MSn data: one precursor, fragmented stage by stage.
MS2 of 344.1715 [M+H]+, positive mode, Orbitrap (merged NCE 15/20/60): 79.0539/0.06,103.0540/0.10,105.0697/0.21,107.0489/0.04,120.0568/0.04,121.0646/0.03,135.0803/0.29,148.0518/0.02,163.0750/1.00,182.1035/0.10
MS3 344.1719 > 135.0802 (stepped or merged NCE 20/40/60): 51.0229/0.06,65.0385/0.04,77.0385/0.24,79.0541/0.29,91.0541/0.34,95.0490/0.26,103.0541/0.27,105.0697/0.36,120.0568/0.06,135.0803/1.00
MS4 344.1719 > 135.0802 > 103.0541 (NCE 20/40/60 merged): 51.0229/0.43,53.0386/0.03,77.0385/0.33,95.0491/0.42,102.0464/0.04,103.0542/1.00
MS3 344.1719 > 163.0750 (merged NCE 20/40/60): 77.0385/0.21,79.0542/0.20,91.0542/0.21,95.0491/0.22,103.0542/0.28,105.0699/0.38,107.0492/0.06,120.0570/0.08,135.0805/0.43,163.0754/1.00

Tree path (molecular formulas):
C17H22N5O3+ -(C8H11N5O2)-> C9H11O+ -(CH4O)-> C8H7+
C17H22N5O3+ -(C7H11N5O)-> C10H11O2+
1. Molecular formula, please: C17H21N5O3
2. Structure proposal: C1COc2ccc(OC)cc2C1n1cc(CN2CCNC(=O)C2)nn1
